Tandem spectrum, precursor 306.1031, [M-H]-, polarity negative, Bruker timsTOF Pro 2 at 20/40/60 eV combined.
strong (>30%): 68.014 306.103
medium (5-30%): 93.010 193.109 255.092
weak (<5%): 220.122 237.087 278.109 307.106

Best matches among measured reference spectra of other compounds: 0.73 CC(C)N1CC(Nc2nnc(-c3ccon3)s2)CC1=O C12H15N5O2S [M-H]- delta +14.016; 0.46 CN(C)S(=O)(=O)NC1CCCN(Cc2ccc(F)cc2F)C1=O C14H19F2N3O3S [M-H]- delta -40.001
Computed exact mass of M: 307.1103
Which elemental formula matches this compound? C13H17N5O2S
Peak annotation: 278.109 C12H16N5OS-, 68.014 C3H2NO-
Which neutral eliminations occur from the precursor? CO (carbon monoxide) to 278.109
Deduced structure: CCCN1CC(CNc2nnc(-c3ccon3)s2)CC1=O
